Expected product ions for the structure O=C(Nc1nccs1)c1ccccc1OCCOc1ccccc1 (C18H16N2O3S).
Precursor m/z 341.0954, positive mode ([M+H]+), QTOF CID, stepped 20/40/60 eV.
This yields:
77.039 = 612 C6H5+
91.054 = 780 C7H7+
95.049 = 999 C6H7O+
119.050 = 577 C8H7O+
121.029 = 202 C7H5O2+
121.065 = 127 C8H9O+
123.044 = 173 C7H7O2+
147.045 = 131 C9H7O2+
241.087 = 903 C15H13O3+
341.096 = 645 C18H17N2O3S+
